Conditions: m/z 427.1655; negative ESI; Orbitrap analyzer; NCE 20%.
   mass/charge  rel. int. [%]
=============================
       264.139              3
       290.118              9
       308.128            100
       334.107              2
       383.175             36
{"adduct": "[M-H]-", "formula": "C26H24N2O4", "fragments": "383.175 C25H23N2O2-; 308.128 C19H18NO3-; 290.118 C19H16NO2-", "class": "Carbonyl compounds", "smiles": "O=C(Nc1ccccc1)Nc1ccc(-c2ccc(C(=O)C3CCCC3C(=O)O)cc2)cc1"}
